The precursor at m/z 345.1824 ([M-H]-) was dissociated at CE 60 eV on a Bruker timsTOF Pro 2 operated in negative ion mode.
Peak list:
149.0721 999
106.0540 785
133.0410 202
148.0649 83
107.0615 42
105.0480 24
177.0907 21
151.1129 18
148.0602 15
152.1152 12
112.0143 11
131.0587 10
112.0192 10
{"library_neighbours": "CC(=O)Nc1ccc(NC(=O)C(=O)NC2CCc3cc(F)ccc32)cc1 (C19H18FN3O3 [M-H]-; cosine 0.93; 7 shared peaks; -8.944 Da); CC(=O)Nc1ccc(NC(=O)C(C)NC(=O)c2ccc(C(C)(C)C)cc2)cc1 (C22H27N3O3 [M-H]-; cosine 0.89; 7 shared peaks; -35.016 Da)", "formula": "C19H26N2O4", "fragments": "149.0721 C8H9N2O-, 133.0410 C7H5N2O-, 106.0540 C6H6N2-", "groups": "carboxylic acid; amide; benzene ring", "smiles": "c1cc(NC(C)=O)ccc1NC(=O)C(C)(CC(=O)O)C1CCCCC1", "name": "3-cyclohexyl-3-[(4-acetamidophenyl)carbamoyl]-3-methylpropanoic acid"}
